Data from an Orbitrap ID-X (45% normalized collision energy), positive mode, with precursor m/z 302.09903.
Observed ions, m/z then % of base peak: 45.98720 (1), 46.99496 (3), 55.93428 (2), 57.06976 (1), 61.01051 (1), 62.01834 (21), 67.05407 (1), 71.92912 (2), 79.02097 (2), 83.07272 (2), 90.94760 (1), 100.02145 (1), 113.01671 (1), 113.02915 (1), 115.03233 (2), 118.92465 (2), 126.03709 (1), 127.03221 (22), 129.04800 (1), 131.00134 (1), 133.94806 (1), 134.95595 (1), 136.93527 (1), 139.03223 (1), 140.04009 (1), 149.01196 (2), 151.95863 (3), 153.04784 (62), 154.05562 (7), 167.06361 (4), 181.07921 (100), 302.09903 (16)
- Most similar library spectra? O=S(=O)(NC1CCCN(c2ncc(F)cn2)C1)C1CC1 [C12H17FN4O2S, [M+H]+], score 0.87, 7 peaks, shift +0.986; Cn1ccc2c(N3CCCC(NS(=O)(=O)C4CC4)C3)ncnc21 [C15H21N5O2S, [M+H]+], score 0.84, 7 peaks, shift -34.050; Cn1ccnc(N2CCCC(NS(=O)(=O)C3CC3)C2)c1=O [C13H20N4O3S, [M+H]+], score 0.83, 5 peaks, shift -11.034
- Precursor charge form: [M+H]+
- Which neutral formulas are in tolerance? C12H19N3O2S2 (-0.4 ppm), C11H21ClFNO3S (+0.9 ppm), C7H11F4N7O2 (+2.4 ppm), C9H20NO8P (-3.0 ppm), C14H20ClNO2S (+4.7 ppm); 23 CHNOPSFCl formulas within 5 ppm
- Predicted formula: C12H19N3O2S2
- What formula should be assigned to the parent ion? C12H20N3O2S2+
- Assigned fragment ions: 181.07921 C9H13N2S+, 153.04784 C7H9N2S+, 127.03221 C5H7N2S+
- Please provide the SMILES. C1CC(NS(=O)(=O)C2CC2)CN(c2ncc(C)s2)C1
